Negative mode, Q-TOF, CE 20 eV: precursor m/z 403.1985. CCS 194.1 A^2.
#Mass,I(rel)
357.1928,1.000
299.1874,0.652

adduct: [M+HCOO]-
neutral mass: 358.2005
formula: C19H26N4O3
fragments: 357.1928 C19H25N4O3-, 299.1874 C17H23N4O-
smiles: CCc1ccc(OCC(=O)NCC2CC(c3nncn3C)CC2O)cc1
